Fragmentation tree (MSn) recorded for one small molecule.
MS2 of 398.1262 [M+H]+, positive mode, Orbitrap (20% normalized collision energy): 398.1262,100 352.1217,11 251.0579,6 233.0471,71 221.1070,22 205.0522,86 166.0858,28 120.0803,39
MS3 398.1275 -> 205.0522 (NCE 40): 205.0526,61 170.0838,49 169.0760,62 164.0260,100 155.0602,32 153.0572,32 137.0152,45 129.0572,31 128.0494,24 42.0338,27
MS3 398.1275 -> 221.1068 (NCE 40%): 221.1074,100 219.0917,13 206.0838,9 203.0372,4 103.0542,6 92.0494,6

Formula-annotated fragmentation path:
C21H21ClN3O3+ -(C10H11NO3)-> C11H10ClN2+
Which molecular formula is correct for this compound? C21H20ClN3O3. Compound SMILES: Cc1[nH]nc(-c2ccc(Cl)cc2)c1CC(=O)NC(Cc1ccccc1)C(=O)O.
